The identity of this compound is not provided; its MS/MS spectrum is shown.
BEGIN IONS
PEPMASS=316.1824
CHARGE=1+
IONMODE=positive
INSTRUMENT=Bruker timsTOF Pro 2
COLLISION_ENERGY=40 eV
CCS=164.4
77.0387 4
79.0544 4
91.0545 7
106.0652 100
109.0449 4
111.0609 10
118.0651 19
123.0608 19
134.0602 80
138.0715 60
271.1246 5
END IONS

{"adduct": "[M+H]+", "formula": "C18H22FN3O", "groups": "amide; tertiary amine; benzene ring; pyridine; aryl fluoride", "smiles": "Cc1ccc(CC(=O)NCc2ccc(CN(C)C)c(F)c2)cn1", "name": "N-({4-[(dimethylamino)methyl]-3-fluorophenyl}methyl)-2-(6-methylpyridin-3-yl)acetamide"}
